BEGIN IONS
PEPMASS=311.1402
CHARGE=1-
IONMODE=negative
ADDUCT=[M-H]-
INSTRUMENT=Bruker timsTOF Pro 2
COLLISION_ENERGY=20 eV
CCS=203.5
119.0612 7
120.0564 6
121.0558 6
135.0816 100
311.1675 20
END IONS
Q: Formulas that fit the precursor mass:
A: C18H20N2O3 (+0.3 ppm), C15H24ClF3O (+2.2 ppm), C11H17FN8O2 (+5.2 ppm), C9H25N6O2PS (-7.2 ppm), C10H21FN4O6 (+9.5 ppm); 38 CHNOPSFCl formulas within 10 ppm
Q: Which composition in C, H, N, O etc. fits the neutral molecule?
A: C18H20N2O3
Q: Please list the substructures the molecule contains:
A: carboxylic acid, methoxy, tertiary amine, benzene ring, pyridine
Q: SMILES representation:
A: COc1ccc2c(c1)CCCN(C(C(=O)O)c1cccnc1)C2
